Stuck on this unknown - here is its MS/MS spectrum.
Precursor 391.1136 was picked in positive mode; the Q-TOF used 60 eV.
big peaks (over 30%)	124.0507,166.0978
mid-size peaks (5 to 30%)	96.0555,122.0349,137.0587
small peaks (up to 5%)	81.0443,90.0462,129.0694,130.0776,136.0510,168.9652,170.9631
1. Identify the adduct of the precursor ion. [M+H]+
2. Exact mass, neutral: 390.1055
3. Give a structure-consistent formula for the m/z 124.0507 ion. C5H6N3O+
4. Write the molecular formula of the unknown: C18H23BrN4O
5. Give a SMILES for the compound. CCCc1cc(NC(=O)N2CC(Cc3ccccc3Br)C2)n(C)n1
